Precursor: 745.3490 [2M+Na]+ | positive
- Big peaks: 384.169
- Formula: C22H23N3O2
- Number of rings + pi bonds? 13
- Which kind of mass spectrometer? Bruker timsTOF Pro 2
- Collision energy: 60 eV
- CCS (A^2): 264.0
